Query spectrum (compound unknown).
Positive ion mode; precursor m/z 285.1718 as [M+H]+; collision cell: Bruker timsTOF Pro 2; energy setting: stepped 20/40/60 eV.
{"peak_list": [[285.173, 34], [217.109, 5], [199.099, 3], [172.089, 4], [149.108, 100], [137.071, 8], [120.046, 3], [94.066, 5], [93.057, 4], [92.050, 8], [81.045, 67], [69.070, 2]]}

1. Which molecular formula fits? C16H20N4O
2. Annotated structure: c1cc(CNC(=O)c2ccnc(C)c2)nn1C1CCCC1
